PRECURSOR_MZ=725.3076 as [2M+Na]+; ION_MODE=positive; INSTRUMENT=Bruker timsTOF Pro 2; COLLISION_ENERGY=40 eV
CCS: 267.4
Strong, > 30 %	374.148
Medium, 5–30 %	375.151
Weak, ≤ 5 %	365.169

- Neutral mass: 351.1583
- Based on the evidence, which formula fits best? C20H21N3O3
